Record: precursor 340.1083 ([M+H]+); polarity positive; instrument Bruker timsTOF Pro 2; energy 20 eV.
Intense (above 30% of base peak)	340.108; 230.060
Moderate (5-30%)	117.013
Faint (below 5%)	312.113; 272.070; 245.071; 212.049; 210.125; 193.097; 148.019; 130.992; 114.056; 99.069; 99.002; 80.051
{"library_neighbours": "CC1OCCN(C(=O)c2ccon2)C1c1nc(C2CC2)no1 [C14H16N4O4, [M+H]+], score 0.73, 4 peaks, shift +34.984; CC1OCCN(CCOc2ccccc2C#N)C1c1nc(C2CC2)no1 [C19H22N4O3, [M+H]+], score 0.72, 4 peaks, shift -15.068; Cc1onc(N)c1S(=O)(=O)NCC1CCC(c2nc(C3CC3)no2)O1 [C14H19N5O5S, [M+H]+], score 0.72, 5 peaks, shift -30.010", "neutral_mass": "339.1001", "formula": "C13H17N5O4S", "fragments": "230.060 C8H12N3O3S+; 193.097 C10H13N2O2+; 80.051 C5H6N+", "groups": "sulfonamide; imidazole", "name": "N-{[(2R,5S)-5-(3-cyclopropyl-1,2,4-oxadiazol-5-yl)oxolan-2-yl]methyl}-1H-imidazole-4-sulfonamide", "smiles": "O=S(=O)(NCC1CCC(c2nc(C3CC3)no2)O1)c1c[nH]cn1"}
